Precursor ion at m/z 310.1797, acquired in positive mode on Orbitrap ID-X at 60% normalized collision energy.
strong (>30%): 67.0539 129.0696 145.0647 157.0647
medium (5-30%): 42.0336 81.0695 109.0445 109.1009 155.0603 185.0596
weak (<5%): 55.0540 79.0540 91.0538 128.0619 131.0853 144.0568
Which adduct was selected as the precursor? [M+H]+. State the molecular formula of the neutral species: C20H23NO2. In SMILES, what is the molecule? O=C(COc1ccc2ccccc2c1)NCCC1=CCCCC1.
